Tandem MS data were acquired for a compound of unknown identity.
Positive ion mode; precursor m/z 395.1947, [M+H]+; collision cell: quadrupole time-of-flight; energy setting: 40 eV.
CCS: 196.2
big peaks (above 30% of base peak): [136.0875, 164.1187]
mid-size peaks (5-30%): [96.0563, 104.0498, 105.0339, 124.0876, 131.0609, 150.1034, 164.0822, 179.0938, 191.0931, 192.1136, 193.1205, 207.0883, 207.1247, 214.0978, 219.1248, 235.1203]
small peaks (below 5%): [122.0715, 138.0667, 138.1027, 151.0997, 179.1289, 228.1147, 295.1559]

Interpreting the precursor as [M+H]+ gives M = 395.1947 - 1.0073, i.e. 394.1874 Da.
92 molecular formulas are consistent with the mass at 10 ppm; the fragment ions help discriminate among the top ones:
C14H25F3N8S -0.2 ppm, 100%
C16H23FN8O3 -0.7 ppm, 100%
C19H22N8O2 +2.2 ppm, 100%
Equal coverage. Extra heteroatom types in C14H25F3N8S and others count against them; C19H22N8O2 stands (+2.2 ppm, RDBE 13).
Assigned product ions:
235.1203 C11H15N4O2+, loss of C8H8N4
219.1248 C11H15N4O+, loss of C8H8N4O
207.0883 C9H11N4O2+, loss of C10H12N4
192.1136 C10H14N3O+, loss of C9H9N5O
191.0931 C9H11N4O+, loss of C10H12N4O
164.1187 C9H14N3+, loss of C10H9N5O2
136.0875 C7H10N3+, loss of C12H13N5O2
131.0609 C8H7N2+, loss of C11H16N6O2
124.0876 C6H10N3+, loss of C13H13N5O2
Our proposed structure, CCn1nccc1N1CCCC(NC(=O)Cn2nnc(-c3ccccc3)n2)C1=O, matches the formula C19H22N8O2.
